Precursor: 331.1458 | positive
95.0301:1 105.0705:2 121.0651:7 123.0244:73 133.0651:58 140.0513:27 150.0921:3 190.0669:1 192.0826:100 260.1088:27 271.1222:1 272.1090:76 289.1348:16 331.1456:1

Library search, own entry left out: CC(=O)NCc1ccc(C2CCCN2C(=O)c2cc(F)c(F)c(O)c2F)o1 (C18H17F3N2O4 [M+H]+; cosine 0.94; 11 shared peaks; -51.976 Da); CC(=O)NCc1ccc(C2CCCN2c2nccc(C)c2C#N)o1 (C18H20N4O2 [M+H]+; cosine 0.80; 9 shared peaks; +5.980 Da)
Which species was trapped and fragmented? [M+H]+
Formula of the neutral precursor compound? C18H19FN2O3
What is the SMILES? CC(=O)NCc1ccc(C2CCCN2C(=O)c2ccccc2F)o1
Which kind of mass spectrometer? Bruker timsTOF Pro 2
Which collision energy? 20 eV
Collision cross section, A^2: 168.2
